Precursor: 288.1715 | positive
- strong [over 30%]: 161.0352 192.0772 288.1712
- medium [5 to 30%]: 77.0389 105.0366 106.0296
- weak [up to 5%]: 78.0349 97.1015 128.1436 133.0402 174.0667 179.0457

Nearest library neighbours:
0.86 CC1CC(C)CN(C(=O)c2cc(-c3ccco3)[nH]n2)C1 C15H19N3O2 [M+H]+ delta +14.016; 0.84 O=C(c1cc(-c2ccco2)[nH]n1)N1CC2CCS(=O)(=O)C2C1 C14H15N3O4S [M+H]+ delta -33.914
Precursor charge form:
[M+H]+
What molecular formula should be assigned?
C16H21N3O2
Annotate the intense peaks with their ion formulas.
192.0772 C9H10N3O2+, 161.0352 C8H5N2O2+, 128.1436 C8H18N+
Any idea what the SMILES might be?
c1(-c2ccco2)cc(C(=O)N(C)CC2CCCCC2)n[nH]1
Which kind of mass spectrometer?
Bruker timsTOF Pro 2
Which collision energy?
stepped 20/40/60 eV
CCS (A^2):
170.5
